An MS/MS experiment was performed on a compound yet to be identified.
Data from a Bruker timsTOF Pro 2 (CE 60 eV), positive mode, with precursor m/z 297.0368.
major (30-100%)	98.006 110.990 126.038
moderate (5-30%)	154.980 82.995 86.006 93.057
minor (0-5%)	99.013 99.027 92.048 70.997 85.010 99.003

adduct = [M+H]+
formula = C12H12N2O3S2
smiles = CCC(NC(=O)c1ccc(C(=O)O)s1)c1nccs1
